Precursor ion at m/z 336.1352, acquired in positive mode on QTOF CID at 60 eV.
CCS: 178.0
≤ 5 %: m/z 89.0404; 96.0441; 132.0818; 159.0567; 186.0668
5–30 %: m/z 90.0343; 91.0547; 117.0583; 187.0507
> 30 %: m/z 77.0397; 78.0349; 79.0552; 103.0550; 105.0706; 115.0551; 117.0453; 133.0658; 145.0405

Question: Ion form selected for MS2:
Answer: [M+H]+
Question: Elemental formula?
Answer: C19H17N3O3
Question: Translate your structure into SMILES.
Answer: Cc1onc(-c2ccccn2)c1C(=O)NC1c2ccccc2CC1O
